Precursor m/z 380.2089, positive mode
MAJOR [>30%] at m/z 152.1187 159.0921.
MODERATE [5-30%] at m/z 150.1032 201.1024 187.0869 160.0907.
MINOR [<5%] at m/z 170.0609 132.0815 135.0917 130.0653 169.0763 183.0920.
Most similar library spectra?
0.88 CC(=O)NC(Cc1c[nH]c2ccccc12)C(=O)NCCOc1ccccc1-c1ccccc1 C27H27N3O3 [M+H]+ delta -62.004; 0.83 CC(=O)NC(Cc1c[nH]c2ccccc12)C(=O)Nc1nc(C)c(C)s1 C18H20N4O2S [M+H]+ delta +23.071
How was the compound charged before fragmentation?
[M+H]+
What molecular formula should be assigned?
C21H25N5O2
Which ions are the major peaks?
201.1024 C12H13N2O+; 187.0869 C11H11N2O+; 159.0921 C10H11N2+; 152.1187 C8H14N3+; 150.1032 C8H12N3+
Compound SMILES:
CC(=O)NC(Cc1c[nH]c2ccccc12)C(=O)N1CCC(c2ccn[nH]2)CC1
MS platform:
Bruker timsTOF Pro 2
Collision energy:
40 eV
CCS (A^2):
188.7
